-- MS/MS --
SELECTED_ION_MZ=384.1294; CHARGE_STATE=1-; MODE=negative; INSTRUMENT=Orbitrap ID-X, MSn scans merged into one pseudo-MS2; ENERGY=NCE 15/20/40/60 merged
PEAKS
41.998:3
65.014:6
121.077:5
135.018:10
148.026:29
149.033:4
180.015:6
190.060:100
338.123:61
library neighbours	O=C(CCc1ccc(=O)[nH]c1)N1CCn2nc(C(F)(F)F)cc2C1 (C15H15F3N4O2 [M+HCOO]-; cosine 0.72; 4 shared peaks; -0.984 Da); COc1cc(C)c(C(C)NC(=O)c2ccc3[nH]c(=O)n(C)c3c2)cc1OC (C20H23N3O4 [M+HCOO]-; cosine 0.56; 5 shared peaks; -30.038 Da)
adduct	[M+HCOO]-
neutral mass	339.1307
formula	C15H16F3N5O
neutral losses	CH2O2 (formic acid from the adduct) to 338.123
diagnostic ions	41.998 = cyanate
groups	urea; pyridine; pyrazole; trifluoromethyl
smiles	Cc1cc(NC(=O)N2CCn3nc(C(F)(F)F)cc3C2)cc(C)n1
